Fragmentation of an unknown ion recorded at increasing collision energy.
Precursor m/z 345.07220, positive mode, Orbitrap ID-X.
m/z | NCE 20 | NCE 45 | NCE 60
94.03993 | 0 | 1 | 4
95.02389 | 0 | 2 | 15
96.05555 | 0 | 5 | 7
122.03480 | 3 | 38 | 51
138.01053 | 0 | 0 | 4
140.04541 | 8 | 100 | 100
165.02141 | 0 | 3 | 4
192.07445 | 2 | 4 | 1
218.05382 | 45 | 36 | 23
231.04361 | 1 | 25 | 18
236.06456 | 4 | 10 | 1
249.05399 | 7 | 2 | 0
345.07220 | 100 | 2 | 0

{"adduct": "[M+H]+", "fragments": "231.04361 C11H8ClN4+; 218.05382 C8H7F3N3O+; 122.03480 C5H4N3O+; 95.02389 C4H3N2O+", "formula": "C14H12ClF3N4O", "smiles": "O=C(Nc1ccc(Cl)cc1)c1cnn2c1NCCC2C(F)(F)F"}
